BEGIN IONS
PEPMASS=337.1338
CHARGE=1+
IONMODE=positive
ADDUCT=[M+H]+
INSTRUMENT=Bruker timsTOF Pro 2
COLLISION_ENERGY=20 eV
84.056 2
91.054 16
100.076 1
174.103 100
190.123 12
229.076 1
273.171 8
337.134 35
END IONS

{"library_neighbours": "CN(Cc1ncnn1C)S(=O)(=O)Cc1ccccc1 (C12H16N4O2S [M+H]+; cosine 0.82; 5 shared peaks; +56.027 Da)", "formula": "C15H20N4O3S", "fragments": "91.054 C7H7+", "groups": "methoxy, sulfonamide, benzene ring, pyrrolidine", "smiles": "COC1CC(c2nncn2C)N(S(=O)(=O)Cc2ccccc2)C1"}
